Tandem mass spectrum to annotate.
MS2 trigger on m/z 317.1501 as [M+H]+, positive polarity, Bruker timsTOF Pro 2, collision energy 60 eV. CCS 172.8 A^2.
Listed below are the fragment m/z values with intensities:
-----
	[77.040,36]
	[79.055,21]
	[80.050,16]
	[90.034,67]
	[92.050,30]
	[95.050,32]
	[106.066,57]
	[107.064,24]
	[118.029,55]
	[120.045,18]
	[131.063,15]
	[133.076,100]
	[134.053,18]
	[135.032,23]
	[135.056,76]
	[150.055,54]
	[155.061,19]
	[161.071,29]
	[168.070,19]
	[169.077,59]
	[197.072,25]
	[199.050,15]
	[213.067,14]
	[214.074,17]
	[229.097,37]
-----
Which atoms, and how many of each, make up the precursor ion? C17H21N2O4+
Formula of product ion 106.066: C7H8N+
State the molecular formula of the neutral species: C17H20N2O4
Functional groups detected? ester; methoxy; aniline nitrogen; pyridine; morpholine; furan
Structure, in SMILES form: o1c(C)ccc1C1CN(c2ccc(C(=O)OC)c(C)n2)CCO1
